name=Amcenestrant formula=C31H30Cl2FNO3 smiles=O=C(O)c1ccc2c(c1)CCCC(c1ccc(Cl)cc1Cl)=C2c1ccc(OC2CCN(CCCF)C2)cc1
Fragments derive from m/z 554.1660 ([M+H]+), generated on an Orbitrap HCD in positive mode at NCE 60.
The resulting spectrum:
44.0494   94 [C2H6N+] | 61.0446   38 [C3H6F+] | 68.0493   56 [C4H6N+] | 70.0649   472 [C4H8N+] | 84.0806   397 [C5H10N+] | 90.0712   1000 [C4H9FN+] | 110.0963   134 [C7H12N+] | 130.1026   587 [C7H13FN+]
